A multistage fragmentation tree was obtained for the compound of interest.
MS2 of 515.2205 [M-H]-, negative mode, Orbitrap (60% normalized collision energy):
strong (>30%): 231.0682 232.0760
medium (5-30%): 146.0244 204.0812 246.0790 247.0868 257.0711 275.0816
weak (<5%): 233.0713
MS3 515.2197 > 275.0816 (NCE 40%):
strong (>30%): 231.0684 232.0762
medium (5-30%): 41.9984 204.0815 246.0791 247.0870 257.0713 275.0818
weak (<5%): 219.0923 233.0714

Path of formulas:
C31H27N6O2- -(C14H16N4)-> C17H11N2O2-
Formula: C31H28N6O2
Smiles: Cn1cnc(Cn2ccc3ccc(CNCc4[nH]c5ccccc5c4C4NC(=O)c5ccc(O)cc54)cc32)c1
